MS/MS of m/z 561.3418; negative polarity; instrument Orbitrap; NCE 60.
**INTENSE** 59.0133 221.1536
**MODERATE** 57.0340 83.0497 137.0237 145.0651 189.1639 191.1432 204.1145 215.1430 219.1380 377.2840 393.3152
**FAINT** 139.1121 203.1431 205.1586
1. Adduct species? [M+HCOO]-
2. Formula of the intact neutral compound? C31H48O6
3. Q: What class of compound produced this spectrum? Lipids and lipid-like molecules > Steroids and steroid derivatives > Steroid esters
4. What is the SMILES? CC(=O)OC1CC2(C)C(CC(O)C3C4(C)CCC(O)C(C)C4CCC32C)C1=C(CCC=C(C)C)C(=O)O
5. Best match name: fusidic acid
6. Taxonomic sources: Escherichia coli
